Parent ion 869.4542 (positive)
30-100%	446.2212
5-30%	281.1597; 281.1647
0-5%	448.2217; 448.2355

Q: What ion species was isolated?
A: [2M+Na]+
Q: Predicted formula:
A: C25H30FN3O2
Q: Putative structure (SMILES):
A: Cc1cccc(F)c1CNC(=O)N1CCC(C(=O)N(Cc2ccccc2)C2CC2)CC1
Q: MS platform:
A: Bruker timsTOF Pro 2
Q: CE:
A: 60 eV
Q: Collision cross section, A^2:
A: 284.6
